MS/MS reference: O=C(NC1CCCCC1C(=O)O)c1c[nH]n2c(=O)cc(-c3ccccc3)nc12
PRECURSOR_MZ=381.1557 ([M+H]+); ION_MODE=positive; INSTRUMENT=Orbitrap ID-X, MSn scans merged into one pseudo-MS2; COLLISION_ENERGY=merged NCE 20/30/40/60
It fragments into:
# abundant, >30%
136.0141 / 182.0713 [C11H8N3+] / 256.0717
# less abundant, 5-30%
126.0912 [C7H12NO+] / 128.0493 / 144.1018 [C7H14NO2+] / 155.0602 / 238.0613 [C13H8N3O2+]
